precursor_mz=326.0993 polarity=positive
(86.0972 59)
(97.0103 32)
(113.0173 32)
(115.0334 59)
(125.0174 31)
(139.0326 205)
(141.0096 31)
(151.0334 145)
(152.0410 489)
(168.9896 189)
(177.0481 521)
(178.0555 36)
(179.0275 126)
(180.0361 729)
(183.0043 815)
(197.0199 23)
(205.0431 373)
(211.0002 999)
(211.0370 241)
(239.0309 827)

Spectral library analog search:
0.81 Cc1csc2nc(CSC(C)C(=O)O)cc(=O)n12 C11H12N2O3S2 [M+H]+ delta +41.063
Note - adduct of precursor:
[M+H]+
Monoisotopic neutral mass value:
325.0919
Suggest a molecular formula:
C14H19N3O2S2
Fragment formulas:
239.0309 C10H11N2OS2+, 211.0370 C9H11N2S2+, 211.0002 C8H7N2OS2+, 183.0043 C7H7N2S2+, 180.0361 C8H8N2OS+, 168.9896 C6H5N2S2+, 152.0410 C7H8N2S+, 139.0326 C6H7N2S+
What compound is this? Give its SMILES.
N(CCC)C(=O)C(C)SCc1cc(=O)n2c(C)csc2n1
MS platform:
Bruker timsTOF Pro 2
Which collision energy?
40 eV
Collision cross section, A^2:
172.7
